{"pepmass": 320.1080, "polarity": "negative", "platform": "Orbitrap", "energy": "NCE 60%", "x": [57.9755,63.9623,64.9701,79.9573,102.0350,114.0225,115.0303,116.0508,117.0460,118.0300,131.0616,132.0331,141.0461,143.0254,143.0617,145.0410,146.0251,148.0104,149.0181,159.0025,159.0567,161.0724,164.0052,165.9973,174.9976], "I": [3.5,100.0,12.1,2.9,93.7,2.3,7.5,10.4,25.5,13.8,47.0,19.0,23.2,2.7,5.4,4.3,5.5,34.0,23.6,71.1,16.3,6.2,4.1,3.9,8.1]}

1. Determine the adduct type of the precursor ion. [M-H]-
2. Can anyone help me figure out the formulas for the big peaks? 159.0025 C8H3N2S-, 102.0350 C7H4N-, 63.9623 O2S-
3. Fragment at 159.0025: C8H3N2S-
4. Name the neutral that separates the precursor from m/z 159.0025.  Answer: C7H15NO3
5. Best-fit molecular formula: C15H19N3O3S
6. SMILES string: N#Cc1ccc(S(=O)(=O)N2CCCC3CC32)c(NCCO)c1
